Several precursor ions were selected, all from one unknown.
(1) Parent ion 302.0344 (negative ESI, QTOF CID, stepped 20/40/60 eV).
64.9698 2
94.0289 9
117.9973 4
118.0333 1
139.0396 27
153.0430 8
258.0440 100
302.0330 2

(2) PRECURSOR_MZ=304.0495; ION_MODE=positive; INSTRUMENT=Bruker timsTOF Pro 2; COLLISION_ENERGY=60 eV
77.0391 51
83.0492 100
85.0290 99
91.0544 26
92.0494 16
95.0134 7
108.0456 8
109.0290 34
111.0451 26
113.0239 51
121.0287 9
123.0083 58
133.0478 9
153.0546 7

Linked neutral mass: 303.0417 from 302.0344 as [M-H]-, 303.0422 from 304.0495 as [M+H]+
formula	C11H13NO7S
fragments	from the [M-H]- precursor, 258.0440 C10H12NO5S-, 139.0396 C7H7O3-, 117.9973 C3H4NO2S-
smiles	COC(=O)c1cc(S(=O)(=O)N2CC(C(=O)O)C2)oc1C
name	1-{[4-(methoxycarbonyl)-5-methylfuran-2-yl]sulfonyl}azetidine-3-carboxylic acid
